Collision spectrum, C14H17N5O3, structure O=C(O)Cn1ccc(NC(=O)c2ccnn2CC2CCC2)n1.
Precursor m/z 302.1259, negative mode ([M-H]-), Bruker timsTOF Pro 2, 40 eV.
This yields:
m/z (Th) | int | assignment
---: | ---: | ---:
67.029 | 62 | C3H3N2-
106.030 | 45 | C6H4NO-
108.018 | 83 | 
108.081 | 233 | 
135.095 | 95 | 
175.062 | 452 | C8H7N4O-
178.099 | 999 | C9H12N3O-
203.094 | 279 | 
244.118 | 39 | C12H14N5O-
Ion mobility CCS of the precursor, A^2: 195.0
